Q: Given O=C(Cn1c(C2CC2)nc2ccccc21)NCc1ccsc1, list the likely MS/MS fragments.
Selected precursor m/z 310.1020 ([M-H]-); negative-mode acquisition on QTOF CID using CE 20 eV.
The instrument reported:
138.0019 (42), 157.0774 (13), 169.0768 (65), 171.0927 (55), 310.1028 (100)
